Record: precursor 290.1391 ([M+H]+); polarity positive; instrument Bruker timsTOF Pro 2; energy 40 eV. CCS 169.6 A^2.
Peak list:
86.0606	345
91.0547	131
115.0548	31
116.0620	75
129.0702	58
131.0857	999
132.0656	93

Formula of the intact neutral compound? C16H19NO4. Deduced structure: O=C(O)C1COCCN1C(=O)Cc1ccc2c(c1)CCC2. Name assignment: 4-[2-(2,3-dihydro-1H-inden-5-yl)acetyl]morpholine-3-carboxylic acid.
